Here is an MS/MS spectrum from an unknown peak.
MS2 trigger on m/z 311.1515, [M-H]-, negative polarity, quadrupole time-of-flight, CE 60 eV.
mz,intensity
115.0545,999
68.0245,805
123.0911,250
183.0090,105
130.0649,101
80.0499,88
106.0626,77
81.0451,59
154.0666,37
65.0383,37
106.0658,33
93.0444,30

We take [M-H]-, so the intact neutral weighs 311.1515 + 1.0073 = 312.1588 Da.
The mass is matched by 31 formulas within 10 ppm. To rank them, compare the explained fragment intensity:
C17H20N4O2 +0.5 ppm, 10%
C8H22FN8O2P +0.1 ppm, 9%
C14H21FN4O3 -3.2 ppm, 8%
C10H17FN10O +5.4 ppm, 6%
C15H19F3N4 +8.3 ppm, 6%
Formula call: C17H20N4O2 | +0.5 ppm | RDBE 10
Subformula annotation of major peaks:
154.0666 C11H8N-, loss of C6H11N3O2
130.0649 C9H8N-, loss of C8H11N3O2
115.0545 C9H7-, loss of C8H12N4O2
81.0451 C4H5N2-, loss of C13H14N2O2
80.0499 C5H6N-, loss of C12H13N3O2
68.0245 C2H2N3-, loss of C15H17NO2
65.0383 C5H5-, loss of C12H14N4O2
We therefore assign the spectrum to O=C(O)C1CC(NC2CCc3ccccc32)C(n2ccnn2)C1, a compound of formula C17H20N4O2.
